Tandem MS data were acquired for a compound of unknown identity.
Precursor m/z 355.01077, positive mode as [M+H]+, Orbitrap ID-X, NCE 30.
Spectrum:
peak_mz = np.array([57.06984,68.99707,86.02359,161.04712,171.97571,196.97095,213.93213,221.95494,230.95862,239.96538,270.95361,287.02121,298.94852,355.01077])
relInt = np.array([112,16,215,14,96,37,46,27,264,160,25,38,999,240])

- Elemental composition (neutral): C14H15BrN2O2S
- Canonical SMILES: c1(O)cc(=O)n(-c2ccc(Br)cc2)c(SCC(C)C)n1
